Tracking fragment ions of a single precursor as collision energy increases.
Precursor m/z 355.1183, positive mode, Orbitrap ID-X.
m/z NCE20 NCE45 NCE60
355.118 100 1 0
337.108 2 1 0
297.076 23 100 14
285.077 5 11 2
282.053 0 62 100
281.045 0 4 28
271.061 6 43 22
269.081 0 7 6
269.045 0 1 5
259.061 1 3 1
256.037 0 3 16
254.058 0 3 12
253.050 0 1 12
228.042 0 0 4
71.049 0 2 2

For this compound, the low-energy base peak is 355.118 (C20H19O6+) and the high-energy base peak is 282.053 (C16H10O5+).
Precursor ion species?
[M+H]+
Main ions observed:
297.076 C17H13O5+, 285.077 C16H13O5+, 282.053 C16H10O5+, 281.045 C16H9O5+, 271.061 C15H11O5+, 256.037 C14H8O5+, 254.058 C15H10O4+, 253.050 C15H9O4+
MolecularFormula:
C20H18O6
What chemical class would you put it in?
Organoheterocyclic compounds > Benzopyrans > 1-benzopyrans
Canonical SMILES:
COc1cccc2oc3cc4c(c(O)c3c(=O)c12)C1CCCC(C)(O4)O1
Record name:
Chaetoxanthone B
